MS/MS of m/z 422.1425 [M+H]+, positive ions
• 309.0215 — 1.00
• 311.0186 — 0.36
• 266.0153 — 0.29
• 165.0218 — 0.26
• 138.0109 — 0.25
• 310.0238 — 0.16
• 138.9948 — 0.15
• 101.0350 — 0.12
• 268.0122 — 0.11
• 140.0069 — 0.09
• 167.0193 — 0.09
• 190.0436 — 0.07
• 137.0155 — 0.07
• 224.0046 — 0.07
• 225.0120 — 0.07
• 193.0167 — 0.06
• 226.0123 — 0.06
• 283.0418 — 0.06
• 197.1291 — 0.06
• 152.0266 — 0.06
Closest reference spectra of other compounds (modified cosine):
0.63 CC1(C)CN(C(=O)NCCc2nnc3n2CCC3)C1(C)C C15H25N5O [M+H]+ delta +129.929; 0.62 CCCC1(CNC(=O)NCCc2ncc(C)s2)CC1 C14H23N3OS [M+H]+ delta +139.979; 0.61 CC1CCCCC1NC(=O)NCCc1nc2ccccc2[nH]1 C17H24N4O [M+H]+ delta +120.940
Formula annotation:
C19H24ClN5O2S
Looking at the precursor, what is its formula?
C19H25ClN5O2S+
Molecular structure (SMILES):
S(CC(=O)NC(=O)NC1CCCCC1C)c1nnc(-c2ccccc2Cl)n1C
Instrument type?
Bruker timsTOF Pro 2
Which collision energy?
20/40/60 eV combined
CCS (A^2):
206.8
